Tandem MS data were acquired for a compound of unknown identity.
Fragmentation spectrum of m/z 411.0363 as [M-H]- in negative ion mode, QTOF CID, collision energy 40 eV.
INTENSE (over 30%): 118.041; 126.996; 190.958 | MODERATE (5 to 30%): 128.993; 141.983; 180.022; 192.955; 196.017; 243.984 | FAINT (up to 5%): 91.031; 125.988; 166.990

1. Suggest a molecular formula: C16H17ClN4O3S2
2. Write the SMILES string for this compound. CSCCC(NS(=O)(=O)c1cccc(Cl)c1O)c1nnc2ccccn12
